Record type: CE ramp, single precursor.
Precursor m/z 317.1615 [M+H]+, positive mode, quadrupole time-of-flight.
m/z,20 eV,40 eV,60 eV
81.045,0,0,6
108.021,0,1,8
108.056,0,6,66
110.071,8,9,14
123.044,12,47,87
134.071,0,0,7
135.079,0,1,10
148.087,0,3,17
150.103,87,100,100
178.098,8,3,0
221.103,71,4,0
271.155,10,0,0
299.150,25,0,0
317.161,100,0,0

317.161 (C16H21N4O3+) rules the low-energy spectrum, and 150.103 (C8H12N3+) rules the high-energy one.
FORMULA	C16H20N4O3
SMILES	CCc1ccc(C(=O)NC2CCCN(c3ccn(C)n3)C2=O)o1
